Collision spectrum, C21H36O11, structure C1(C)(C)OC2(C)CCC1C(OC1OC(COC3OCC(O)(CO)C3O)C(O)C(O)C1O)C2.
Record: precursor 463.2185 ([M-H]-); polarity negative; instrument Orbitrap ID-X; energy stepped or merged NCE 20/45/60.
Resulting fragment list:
strong (>30%): 59.0135 [C2H3O2-] 71.0135 [C3H3O2-] 73.0291 [C3H5O2-] 89.0241 [C3H5O3-] 101.0241 [C4H5O3-] 113.0242 [C5H5O3-] 331.1738 [C16H27O7-] 463.2166 [C21H35O11-]
medium (5-30%): 44.9978 [CHO2-] 85.0292 [C4H5O2-] 161.0453 [C6H9O5-] 293.0868 [C11H17O9-]
